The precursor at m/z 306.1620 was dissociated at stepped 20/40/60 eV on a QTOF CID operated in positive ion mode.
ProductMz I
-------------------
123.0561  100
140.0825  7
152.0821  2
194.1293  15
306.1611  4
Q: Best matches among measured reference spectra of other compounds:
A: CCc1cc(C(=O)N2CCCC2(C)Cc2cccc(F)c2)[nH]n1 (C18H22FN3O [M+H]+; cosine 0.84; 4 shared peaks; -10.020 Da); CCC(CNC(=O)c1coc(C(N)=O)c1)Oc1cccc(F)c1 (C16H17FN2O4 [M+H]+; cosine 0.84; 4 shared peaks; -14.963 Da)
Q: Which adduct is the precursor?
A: [M+H]+
Q: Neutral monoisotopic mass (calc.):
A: 305.1540
Q: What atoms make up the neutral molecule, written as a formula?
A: C16H20FN3O2
Q: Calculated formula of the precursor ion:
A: C16H21FN3O2+
Q: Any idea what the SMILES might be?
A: CCC(CNC(=O)c1cc(C)n(C)n1)Oc1ccccc1F
